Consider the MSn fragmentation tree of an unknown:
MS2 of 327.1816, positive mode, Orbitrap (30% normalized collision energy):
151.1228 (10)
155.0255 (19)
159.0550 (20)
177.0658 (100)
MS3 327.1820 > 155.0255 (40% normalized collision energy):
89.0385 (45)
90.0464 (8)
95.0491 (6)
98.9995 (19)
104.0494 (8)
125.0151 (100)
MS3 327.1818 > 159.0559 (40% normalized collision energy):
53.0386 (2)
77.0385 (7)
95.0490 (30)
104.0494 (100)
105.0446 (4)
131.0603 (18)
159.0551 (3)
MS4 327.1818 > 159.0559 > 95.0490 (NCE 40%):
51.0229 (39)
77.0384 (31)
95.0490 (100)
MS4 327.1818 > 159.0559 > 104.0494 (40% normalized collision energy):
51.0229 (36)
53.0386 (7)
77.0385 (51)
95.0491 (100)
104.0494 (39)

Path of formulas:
C18H23N4O2+ -(C9H16N2O)-> C9H7N2O+ -(C3N2)-> C6H7O+
C18H23N4O2+ -(C9H16N2O)-> C9H7N2O+ -(C2HNO)-> C7H6N+
- What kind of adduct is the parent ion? [M+H]+
- Based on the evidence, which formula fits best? C18H22N4O2
- Candidate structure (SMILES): c12[nH]ncc1cc(C)cc2C(=O)N1CCCC(C(=O)NC2CC2)C1
